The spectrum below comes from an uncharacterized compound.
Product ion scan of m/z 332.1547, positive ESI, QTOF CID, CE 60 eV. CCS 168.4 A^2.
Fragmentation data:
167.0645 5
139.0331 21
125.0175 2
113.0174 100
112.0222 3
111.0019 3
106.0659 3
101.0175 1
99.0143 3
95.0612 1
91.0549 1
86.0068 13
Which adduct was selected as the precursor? [M+H]+. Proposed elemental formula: C16H21N5OS. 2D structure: N1(c2nccs2)CCC(Nc2ccc(CNC(N)=O)cc2)CC1.
